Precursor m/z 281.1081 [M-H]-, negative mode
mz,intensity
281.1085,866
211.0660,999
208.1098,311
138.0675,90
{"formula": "C12H18N4O2S", "precursor_ion": "C12H17N4O2S-", "smiles": "CCCC(=O)N1CCCC1C(=O)Nc1nc(C)ns1", "instrument": "Bruker timsTOF Pro 2", "collision_energy": "20 eV", "ccs": "167.3"}
